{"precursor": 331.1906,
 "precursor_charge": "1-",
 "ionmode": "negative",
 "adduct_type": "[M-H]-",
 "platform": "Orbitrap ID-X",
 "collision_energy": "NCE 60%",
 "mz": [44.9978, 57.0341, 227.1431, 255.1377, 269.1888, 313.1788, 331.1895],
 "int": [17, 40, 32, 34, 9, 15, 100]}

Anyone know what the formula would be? C20H28O4. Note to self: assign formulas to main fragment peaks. 313.1788 C20H25O3-, 269.1888 C19H25O-, 255.1377 C17H19O2-, 227.1431 C16H19O-, 57.0341 C3H5O-, 44.9978 CHO2-.
